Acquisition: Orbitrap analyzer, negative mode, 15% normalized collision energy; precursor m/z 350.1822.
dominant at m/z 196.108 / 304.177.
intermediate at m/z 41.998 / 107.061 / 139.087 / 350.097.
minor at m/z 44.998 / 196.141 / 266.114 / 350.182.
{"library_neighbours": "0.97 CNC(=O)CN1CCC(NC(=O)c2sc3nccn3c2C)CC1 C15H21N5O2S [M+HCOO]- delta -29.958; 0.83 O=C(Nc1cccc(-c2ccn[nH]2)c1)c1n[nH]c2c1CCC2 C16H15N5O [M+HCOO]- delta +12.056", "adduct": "[M+HCOO]-", "candidate_formulas": "C10H23F4N5O (+0.4 ppm), C15H31NOS2 (-2.3 ppm), C15H23N5O2 (-3.9 ppm), C15H28FNO2S (+5.0 ppm); 7 CHNOPSFCl formulas within 5 ppm", "formula": "C15H23N5O2", "smiles": "CNC(=O)CN1CCC(NC(=O)Nc2ccnc(C)c2)CC1"}
